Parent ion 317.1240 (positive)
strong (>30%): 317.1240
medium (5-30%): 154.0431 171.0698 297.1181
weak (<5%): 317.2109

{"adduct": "[M+H]+", "candidate_formulas": "C13H18F2N4OS (-0.7 ppm), C11H21FO9 (-0.7 ppm), C14H24Cl2F2O (-1.6 ppm), C17H23Cl2F (+2.0 ppm), C14H19F2N2O2P (+4.8 ppm); 26 CHNOPSFCl formulas within 5 ppm", "formula": "C13H18F2N4OS", "precursor_ion": "C13H19F2N4OS+", "fragments": "297.1181 C13H18FN4OS+, 171.0698 C6H11N4S+, 154.0431 C6H8N3S+", "rdbe": "6", "smiles": "Cc1nnc(N2CC(NC(=O)C3CCC(F)(F)CC3)C2)s1", "name": "4,4-Difluoro-N-[1-(5-methyl-1,3,4-thiadiazol-2-yl)azetidin-3-yl]cyclohexane-1-carboxamide", "instrument": "Orbitrap ID-X", "collision_energy": "NCE 20%"}
